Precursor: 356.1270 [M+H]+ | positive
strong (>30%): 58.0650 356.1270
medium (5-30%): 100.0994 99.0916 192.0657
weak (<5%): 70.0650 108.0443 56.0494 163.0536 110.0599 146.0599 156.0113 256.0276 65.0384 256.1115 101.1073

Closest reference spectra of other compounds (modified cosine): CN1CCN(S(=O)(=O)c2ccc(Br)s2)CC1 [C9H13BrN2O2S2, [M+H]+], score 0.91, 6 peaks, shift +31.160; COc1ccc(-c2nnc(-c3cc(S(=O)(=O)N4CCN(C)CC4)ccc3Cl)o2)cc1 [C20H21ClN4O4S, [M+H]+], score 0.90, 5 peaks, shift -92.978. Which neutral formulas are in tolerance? C9H19F5N5O2P (+0.2 ppm), C15H21N3O5S (-1.3 ppm), C14H27FNO2PS2 (-2.1 ppm), C10H21F4N3O4S (+2.3 ppm); 39 CHNOPSFCl formulas within 5 ppm. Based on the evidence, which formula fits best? C15H21N3O5S. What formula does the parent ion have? C15H22N3O5S+. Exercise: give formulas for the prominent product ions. 192.0657 C10H10NO3+; 100.0994 C5H12N2+; 99.0916 C5H11N2+; 70.0650 C4H8N+; 58.0650 C3H8N+. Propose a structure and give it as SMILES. CN1CCN(S(=O)(=O)c2ccc(NC(=O)CCC(=O)O)cc2)CC1. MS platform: Orbitrap ID-X. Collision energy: NCE 20/45/60 merged.
